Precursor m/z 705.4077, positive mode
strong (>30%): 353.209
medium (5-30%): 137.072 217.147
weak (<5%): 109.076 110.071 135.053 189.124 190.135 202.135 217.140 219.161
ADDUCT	[2M+H]+
NEUTRAL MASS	352.2012
FORMULA	C19H24N6O
FRAGMENTS	353.209 C19H25N6O+, 137.072 C7H9N2O+
RDBE	11
SMILES	Cc1cc(C(=O)N2CC(c3nc(C4CC4)n[nH]3)C(C3CC3)C2)c(C)nn1
INSTRUMENT	Bruker timsTOF Pro 2
COLLISION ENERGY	60 eV
CCS	284.6
